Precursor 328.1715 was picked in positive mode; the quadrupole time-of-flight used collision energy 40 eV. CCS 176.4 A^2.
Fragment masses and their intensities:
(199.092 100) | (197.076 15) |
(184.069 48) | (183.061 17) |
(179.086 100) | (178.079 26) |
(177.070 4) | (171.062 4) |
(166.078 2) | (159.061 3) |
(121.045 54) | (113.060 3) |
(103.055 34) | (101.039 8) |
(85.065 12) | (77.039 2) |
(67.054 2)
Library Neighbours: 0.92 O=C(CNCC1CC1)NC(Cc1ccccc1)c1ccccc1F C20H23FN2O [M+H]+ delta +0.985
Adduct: [M+H]+
Candidate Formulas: C11H24F2N5O2P (+2.0 ppm), C20H22FNO2 (+2.3 ppm), C14H24F3NO4 (-4.6 ppm), C12H27ClFN5S (-5.3 ppm), C15H20F3N5 (-8.7 ppm); 32 CHNOPSFCl formulas within 10 ppm
Formula: C20H22FNO2
Fragments: 199.092 C14H12F+, 197.076 C14H10F+, 178.079 C11H11FO+, 121.045 C8H6F+, 103.055 C8H7+
Smiles: O=C(NC(Cc1ccc(F)cc1)c1ccccc1)C1CCOCC1
Name: N-[2-(4-fluorophenyl)-1-phenylethyl]oxane-4-carboxamide
